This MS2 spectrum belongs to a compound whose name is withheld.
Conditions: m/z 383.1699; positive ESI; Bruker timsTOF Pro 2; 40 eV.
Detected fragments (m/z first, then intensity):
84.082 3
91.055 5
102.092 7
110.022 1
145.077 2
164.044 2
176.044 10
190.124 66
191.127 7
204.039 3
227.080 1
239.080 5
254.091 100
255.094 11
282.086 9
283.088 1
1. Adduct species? [M+H]+
2. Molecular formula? C18H21F3N4O2
3. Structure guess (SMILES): O=C(Nc1cnn(CC(F)(F)F)c1)C(c1ccccc1)N1CCC(O)CC1
